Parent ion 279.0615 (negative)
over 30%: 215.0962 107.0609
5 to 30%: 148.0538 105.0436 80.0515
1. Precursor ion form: [M-H]-
2. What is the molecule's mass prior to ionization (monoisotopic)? 280.0682
3. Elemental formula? C13H13FN2O2S
4. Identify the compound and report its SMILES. Cc1ccnc(NS(=O)(=O)c2ccc(F)c(C)c2)c1
5. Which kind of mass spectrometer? Bruker timsTOF Pro 2
6. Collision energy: 40 eV
7. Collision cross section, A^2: 259.9
